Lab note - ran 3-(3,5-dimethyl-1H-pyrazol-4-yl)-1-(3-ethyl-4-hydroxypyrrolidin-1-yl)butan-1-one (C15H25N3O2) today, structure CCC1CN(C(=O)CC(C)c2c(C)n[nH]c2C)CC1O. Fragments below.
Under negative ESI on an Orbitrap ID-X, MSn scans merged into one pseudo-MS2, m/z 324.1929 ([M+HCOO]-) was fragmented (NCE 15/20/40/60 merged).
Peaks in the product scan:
44.998 [100] | 100.040 [9] | 121.077 [9] | 156.103 [2] | 278.188 [13]
